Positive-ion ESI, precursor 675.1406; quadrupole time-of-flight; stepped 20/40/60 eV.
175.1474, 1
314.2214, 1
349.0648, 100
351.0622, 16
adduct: [2M+Na]+
formula: C14H18N2O3S2
